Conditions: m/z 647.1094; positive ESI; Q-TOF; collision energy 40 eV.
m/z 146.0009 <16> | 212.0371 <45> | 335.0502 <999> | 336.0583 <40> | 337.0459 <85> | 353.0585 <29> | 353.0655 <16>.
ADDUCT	[2M+Na]+
FORMULA	C13H16N2O3S2
SMILES	CCOC(=O)C(CC)Sc1nnc(-c2sccc2C)o1
NAME	ethyl 2-{[5-(3-methylthiophen-2-yl)-1,3,4-oxadiazol-2-yl]sulfanyl}butanoate
